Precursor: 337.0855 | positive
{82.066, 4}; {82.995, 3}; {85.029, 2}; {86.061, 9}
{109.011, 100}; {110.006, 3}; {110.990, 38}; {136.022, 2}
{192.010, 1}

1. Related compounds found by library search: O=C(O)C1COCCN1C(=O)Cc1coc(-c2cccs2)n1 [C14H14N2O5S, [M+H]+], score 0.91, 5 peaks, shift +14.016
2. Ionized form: [M+H]+
3. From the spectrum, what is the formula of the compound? C15H16N2O5S
4. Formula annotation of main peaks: 86.061 C4H8NO+, 82.995 C4H3S+, 82.066 C5H8N+
5. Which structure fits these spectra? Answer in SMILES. O=C(O)CC1CN(C(=O)Cc2coc(-c3cccs3)n2)CCO1
6. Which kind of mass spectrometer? Bruker timsTOF Pro 2
7. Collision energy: 60 eV
8. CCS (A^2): 175.6
